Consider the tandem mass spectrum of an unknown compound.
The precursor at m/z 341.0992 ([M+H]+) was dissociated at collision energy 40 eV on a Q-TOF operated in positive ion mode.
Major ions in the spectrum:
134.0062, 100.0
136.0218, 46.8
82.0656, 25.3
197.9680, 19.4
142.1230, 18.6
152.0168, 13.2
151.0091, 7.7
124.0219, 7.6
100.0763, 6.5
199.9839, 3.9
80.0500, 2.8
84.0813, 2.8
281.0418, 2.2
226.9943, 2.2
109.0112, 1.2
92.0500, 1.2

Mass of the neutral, [M+H]+ basis: 341.0992 - 1.0073 = 340.0919 Da
Neutral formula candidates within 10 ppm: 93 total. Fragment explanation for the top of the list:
C13H14F2N6OS +0.4 ppm, 85%
C15H20N2O3S2 +1.1 ppm, 99%
C15H18ClFN4S -1.6 ppm, 75%
C10H15F3N6O2S -3.0 ppm, 89%
C16H13FN6S +3.8 ppm, 72%
C10H15F3N6O2S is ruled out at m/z 197.9680, a fragment that C15H20N2O3S2 explains as C7H4NO2S2+.
Assigned: C15H20N2O3S2; ppm error +1.1; rings + double bonds 7.
Here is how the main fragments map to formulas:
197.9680 C7H4NO2S2+, loss of C8H17NO
142.1230 C8H16NO+, loss of C7H5NO2S2
136.0218 C7H6NS+, loss of C8H15NO3S
134.0062 C7H4NS+, loss of C8H17NO3S
82.0656 C5H8N+, loss of C10H13NO3S2
Product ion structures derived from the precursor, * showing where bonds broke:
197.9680 *S(=O)(=O)c1cnc2ccsc2c1
142.1230 *N1CCCC(OCCC)C1
136.0218 *c1cnc2ccsc2c1
134.0062 *c1cnc2ccsc2c1
The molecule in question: 3-propoxy-1-{thieno[3,2-b]pyridine-6-sulfonyl}piperidine (C15H20N2O3S2), SMILES C1CCN(S(=O)(=O)c2cnc3ccsc3c2)CC1OCCC.
